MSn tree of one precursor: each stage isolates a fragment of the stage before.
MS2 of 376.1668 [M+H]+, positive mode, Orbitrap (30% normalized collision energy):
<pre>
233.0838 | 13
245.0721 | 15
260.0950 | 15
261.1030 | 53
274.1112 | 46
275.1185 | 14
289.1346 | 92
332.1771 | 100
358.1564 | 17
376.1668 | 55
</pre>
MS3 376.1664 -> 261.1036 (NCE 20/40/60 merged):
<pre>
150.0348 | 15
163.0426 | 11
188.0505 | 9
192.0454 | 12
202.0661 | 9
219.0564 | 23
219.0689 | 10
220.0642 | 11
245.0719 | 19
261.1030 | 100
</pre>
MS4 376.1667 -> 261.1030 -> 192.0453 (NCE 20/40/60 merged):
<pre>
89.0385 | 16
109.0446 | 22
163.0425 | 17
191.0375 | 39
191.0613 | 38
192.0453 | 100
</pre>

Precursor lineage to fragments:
C19H23FN3O4+ -(C5H9NO2)-> C14H14FN2O2+ -(C4H7N)-> C10H7FNO2+
formula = C19H22FN3O4
name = Gatifloxacin
smiles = COc1c(N2CCNC(C)C2)c(F)cc2c(=O)c(C(=O)O)cn(C3CC3)c12
